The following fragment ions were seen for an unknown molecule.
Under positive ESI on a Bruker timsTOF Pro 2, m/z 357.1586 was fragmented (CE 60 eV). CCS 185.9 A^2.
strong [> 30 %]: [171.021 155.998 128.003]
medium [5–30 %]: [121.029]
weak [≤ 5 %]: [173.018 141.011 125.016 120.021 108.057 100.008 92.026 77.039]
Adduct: [M+H]+
Formula: C17H25ClN2O4
Smiles: CCOc1c(Cl)cc(CN2CCCC(O)(CC(N)=O)C2)cc1OC
